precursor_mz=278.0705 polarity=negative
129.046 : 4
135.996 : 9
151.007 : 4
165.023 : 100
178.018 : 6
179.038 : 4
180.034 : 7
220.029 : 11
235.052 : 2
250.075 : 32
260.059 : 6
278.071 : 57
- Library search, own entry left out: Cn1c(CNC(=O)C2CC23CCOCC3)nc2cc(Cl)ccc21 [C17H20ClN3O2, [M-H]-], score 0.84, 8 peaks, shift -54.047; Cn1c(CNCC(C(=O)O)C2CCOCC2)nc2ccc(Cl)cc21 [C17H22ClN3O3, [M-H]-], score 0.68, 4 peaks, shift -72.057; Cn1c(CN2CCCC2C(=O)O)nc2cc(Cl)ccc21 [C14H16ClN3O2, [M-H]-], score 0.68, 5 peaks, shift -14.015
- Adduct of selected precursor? [M-H]-
- Elemental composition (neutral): C13H14ClN3O2
- Which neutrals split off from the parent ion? H2O (water) to 260.059, CO (carbon monoxide) to 250.075
- Suggested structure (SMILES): c12ccc(Cl)cc1nc(CNC(=O)C1(O)CC1)n2C
- Instrument: Bruker timsTOF Pro 2
- CE: stepped 20/40/60 eV
- CCS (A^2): 164.2
